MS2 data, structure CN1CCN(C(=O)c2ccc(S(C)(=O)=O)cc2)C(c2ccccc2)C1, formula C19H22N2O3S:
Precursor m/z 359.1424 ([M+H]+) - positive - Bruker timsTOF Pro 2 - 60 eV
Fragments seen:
92.0263:7 93.0343:24 104.0265:21[C7H4O+] 118.0657:4[C8H8N+] 119.0739:17[C8H9N+] 120.0217:7 121.0293:100 134.0971:12[C9H12N+] 135.0688:7[C8H9NO+] 147.0689:51[C9H9NO+] 183.0117:38[C8H7O3S+] 226.0536:7[C10H12NO3S+]
CCS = 194.6
